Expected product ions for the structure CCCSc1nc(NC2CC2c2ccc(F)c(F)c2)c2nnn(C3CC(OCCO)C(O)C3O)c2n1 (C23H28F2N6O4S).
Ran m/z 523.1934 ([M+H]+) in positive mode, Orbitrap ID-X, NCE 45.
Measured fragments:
intermediate, 5-30% | 73.028 [C3H5O2+] 79.021 81.033 [C5H5O+] 99.044 [C5H7O2+] 133.044 [C9H6F+] 151.035 [C9H5F2+] 168.062 [C9H8F2N+] 219.073 234.085 293.066 295.083
dominant, >30% | 127.035 [C7H5F2+] 153.051 [C9H7F2+]
